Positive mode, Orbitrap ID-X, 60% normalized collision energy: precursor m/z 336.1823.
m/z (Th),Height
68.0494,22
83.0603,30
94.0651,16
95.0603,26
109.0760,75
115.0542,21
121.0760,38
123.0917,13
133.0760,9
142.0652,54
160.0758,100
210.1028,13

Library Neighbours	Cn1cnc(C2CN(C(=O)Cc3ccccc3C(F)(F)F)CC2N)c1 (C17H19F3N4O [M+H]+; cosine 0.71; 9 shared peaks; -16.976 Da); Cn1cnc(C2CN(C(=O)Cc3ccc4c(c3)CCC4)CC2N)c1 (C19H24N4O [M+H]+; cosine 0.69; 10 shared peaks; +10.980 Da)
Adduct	[M+H]+
Candidate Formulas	C16H30FNOS2 (-0.8 ppm), C19H21N5O (+1.2 ppm), C11H22F5N5O (+1.7 ppm), C11H25F4N5S (-4.9 ppm); 14 CHNOPSFCl formulas within 5 ppm
Formula	C19H21N5O
Fragments	142.0652 C10H8N+; 121.0760 C7H9N2+; 109.0760 C6H9N2+; 95.0603 C5H7N2+; 83.0603 C4H7N2+
Smiles	Cc1cc(C(=O)N2CC(N)C(c3cn(C)cn3)C2)nc2ccccc12
Name	rac-(3R,4S)-4-(1-methyl-1H-imidazol-4-yl)-1-(4-methylquinoline-2-carbonyl)pyrrolidin-3-amine
